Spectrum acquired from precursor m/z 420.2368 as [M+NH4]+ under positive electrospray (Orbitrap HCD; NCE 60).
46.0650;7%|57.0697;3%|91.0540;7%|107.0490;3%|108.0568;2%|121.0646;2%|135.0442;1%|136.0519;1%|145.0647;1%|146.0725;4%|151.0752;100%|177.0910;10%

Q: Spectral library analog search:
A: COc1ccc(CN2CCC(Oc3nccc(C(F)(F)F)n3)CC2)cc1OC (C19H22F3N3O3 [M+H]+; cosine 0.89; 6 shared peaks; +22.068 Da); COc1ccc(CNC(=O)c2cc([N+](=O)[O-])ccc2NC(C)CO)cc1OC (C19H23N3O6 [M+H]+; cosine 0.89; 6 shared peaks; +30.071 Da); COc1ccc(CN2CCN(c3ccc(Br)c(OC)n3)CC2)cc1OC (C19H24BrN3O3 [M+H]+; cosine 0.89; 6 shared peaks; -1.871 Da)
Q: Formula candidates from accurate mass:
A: C18H30F4O5 (+0.1 ppm), C17H23FN10O (-2.6 ppm), C23H30O6 (-3.1 ppm), C19H31F5OS (+3.5 ppm), C15H31FN2O9 (+4.0 ppm); 44 CHNOPSFCl formulas within 5 ppm
Q: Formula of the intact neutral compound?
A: C23H30O6
Q: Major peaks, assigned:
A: 177.0910 C11H13O2+, 151.0752 C9H11O2+, 146.0725 C10H10O+, 107.0490 C7H7O+, 91.0540 C7H7+
Q: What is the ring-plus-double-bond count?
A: 9
Q: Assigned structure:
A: c1cc(OCC(=O)OC(C)(C)C)cc(C(O)CCc2ccc(OC)c(OC)c2)c1
